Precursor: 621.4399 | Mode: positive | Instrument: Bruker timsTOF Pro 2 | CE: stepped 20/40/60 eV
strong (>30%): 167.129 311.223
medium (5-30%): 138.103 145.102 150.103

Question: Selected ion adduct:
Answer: [2M+H]+
Question: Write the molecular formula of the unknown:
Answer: C19H26N4
Question: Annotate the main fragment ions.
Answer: 311.223 C19H27N4+, 167.129 C8H15N4+, 150.103 C8H12N3+, 145.102 C11H13+, 138.103 C7H12N3+
Question: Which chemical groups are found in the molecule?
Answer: secondary amine, benzene ring
Question: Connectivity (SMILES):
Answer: c1ccc2c(c1)CCCCC2NCc1nnc2n1CCCCC2
